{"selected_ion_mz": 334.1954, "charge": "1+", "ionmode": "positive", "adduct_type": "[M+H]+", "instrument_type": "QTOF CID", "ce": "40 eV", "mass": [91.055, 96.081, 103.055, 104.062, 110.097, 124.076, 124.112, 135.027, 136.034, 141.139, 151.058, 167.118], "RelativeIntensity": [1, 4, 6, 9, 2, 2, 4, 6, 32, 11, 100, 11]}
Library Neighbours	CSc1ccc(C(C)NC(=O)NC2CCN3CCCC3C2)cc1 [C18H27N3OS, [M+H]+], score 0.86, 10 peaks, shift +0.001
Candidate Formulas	C18H27N3OS (+1.9 ppm), C13H22F3N7 (-2.3 ppm), C14H27N3O6 (-5.6 ppm), C13H27F4N3S (+5.8 ppm), C9H26F2N7O2P (+8.3 ppm); 27 CHNOPSFCl formulas within 10 ppm
Formula	C18H27N3OS
Rdbe	7
Groups	tertiary amine; urea; thioether; benzene ring; piperidine; pyrrolidine
Smiles	CSc1ccc(C(C)NC(=O)N2CCC3CCN(C)CC32)cc1
Name	6-methyl-N-[(1R)-1-[4-(methylsulfanyl)phenyl]ethyl]-octahydro-1H-pyrrolo[2,3-c]pyridine-1-carboxamide
